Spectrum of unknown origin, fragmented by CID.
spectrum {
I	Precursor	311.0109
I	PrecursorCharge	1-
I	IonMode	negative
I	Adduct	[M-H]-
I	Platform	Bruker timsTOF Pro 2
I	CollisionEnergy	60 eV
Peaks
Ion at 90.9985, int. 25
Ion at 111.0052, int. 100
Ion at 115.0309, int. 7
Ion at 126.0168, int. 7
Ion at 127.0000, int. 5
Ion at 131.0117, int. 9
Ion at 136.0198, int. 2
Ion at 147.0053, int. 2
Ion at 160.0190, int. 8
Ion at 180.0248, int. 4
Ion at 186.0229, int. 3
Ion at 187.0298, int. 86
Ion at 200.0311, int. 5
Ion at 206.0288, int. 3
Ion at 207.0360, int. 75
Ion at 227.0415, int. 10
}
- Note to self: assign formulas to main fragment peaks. 131.0117 C6H2F3-; 111.0052 C6HF2-; 90.9985 C6F-
- Determine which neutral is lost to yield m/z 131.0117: C7H4N2O2S
- Proposed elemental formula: C13H7F3N2O2S
- Predicted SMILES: N#Cc1cccc(NS(=O)(=O)c2c(F)cc(F)cc2F)c1
- Name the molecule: N-(3-cyanophenyl)-2,4,6-trifluorobenzene-1-sulfonamide
